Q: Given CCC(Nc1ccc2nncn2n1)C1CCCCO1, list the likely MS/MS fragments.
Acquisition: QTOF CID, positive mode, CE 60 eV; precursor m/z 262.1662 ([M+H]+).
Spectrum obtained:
mz:79.0301 ab:8; mz:80.0375 ab:11; mz:81.0456 ab:28; mz:94.0408 ab:25; mz:107.0484 ab:31 C7H7O+; mz:121.0515 ab:93 C5H5N4+; mz:136.0623 ab:100 C5H6N5+; mz:162.0784 ab:7 C7H8N5+
